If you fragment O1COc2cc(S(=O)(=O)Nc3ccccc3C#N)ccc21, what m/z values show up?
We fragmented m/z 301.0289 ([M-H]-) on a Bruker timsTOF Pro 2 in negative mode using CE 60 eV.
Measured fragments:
- LARGE [30-100%]: 117.0453
- MEDIUM [5-30%]: 92.0256 93.0333 108.0212 115.0299
- SMALL [0-5%]: 91.0179 121.0288 178.0536 181.0530 206.0485
